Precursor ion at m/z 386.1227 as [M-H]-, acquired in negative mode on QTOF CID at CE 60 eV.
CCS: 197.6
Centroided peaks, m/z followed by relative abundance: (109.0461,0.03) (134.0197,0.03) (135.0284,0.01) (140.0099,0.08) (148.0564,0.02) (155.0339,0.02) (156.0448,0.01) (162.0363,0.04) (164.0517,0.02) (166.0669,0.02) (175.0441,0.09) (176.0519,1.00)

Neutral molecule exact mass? 387.1304
Annotated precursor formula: C21H21FNO3S-
Main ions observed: 176.0519 C10H7FNO-, 162.0363 C9H5FNO-, 140.0099 C7H5FS-, 134.0197 C8H6S-
Give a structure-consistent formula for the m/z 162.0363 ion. C9H5FNO-
Seeing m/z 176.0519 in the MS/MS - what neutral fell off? C11H14O2S
Which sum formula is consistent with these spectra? C21H22FNO3S
Determine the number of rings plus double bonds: 11
Can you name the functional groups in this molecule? carboxylic acid; amide; thioether; benzene ring; piperidine; aryl fluoride
Give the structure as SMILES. CSCc1cc(C(=O)N2CCC(C(=O)O)(c3ccccc3)CC2)ccc1F
